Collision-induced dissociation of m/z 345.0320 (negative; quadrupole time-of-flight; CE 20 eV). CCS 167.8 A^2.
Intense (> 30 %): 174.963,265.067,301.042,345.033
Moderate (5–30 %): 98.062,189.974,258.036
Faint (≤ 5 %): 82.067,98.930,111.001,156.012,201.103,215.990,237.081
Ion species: [M-H]-
Which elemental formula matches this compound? C13H15ClN2O5S
What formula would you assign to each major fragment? 301.042 C12H14ClN2O3S-; 265.067 C12H13N2O3S-; 174.963 C6H4ClO2S-
What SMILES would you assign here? NC(=O)C1CCCN(S(=O)(=O)c2ccc(C(=O)O)cc2Cl)C1
